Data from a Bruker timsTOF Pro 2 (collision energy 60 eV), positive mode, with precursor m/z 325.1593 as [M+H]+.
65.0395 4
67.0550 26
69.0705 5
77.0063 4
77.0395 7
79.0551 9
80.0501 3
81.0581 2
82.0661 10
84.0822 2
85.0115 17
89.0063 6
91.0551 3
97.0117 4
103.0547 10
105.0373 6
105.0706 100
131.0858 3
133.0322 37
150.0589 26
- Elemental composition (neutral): C16H24N2O3S
- Determine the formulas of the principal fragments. 133.0322 C5H9O2S+, 105.0706 C8H9+, 67.0550 C5H7+
- Structure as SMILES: Cc1cccc(C(C)CNC(=O)NCC2CCCS2(=O)=O)c1
